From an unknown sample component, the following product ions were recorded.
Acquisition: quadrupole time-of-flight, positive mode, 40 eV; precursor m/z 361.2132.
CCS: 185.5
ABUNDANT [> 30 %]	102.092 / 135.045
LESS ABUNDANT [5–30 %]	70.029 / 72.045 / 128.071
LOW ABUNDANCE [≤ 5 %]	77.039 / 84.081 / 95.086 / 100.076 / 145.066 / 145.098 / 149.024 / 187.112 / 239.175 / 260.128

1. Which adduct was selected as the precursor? [M+H]+
2. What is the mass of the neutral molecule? 360.2049
3. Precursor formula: C20H29N2O4+
4. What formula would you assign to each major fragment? 145.098 C6H13N2O2+; 135.045 C8H7O2+; 128.071 C6H10NO2+; 102.092 C5H12NO+; 95.086 C7H11+; 72.045 C3H6NO+; 70.029 C3H4NO+
5. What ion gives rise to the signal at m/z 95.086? C7H11+
6. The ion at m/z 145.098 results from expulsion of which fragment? C14H16O2
7. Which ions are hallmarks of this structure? 100.076 = methylene-morpholinium
8. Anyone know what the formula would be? C20H28N2O4
9. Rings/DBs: 8
10. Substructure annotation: urea; benzene ring; morpholine
11. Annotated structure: N1(C(=O)NCC2(c3ccc4c(c3)OCO4)CCCCC2)CCOCC1C
